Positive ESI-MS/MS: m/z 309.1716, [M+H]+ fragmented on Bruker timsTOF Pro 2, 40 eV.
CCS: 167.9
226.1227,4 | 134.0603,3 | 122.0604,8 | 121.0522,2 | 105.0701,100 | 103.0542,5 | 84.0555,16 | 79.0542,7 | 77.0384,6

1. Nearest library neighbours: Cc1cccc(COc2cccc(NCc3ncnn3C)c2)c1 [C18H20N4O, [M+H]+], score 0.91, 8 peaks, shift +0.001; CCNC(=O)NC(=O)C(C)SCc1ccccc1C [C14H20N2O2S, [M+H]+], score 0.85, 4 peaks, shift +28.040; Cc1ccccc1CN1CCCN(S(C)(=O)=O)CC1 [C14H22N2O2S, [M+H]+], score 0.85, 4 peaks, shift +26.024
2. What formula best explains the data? C18H20N4O
3. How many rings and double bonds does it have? 11
4. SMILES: Cc1ccccc1COc1cccc(NCc2ncnn2C)c1
